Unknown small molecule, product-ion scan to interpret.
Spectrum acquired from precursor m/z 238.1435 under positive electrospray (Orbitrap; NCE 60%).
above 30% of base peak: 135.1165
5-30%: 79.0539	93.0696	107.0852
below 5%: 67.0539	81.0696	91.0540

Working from [M+H]+: M = 238.1435 - 1.0073 = 237.1362 Da.
How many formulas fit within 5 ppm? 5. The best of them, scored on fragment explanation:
C11H21F2NS -0.2 ppm, 4%
C13H19NO3 -1.1 ppm, 100%
C7H20N5O2P +3.2 ppm, 83%
Fragments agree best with C13H19NO3, which has 5 rings plus double bonds and a -1.1 ppm error.
Can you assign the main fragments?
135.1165 C10H15+, loss of C3H5NO3
107.0852 C8H11+, loss of C5H9NO3
93.0696 C7H9+, loss of C6H11NO3
79.0539 C6H7+, loss of C7H13NO3
Cleavage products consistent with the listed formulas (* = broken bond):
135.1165 *C12CC3CC(CC(C3)C1)C2
The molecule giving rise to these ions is O=C(O)CNC(=O)C12CC3CC(CC(C3)C1)C2 (C13H19NO3).
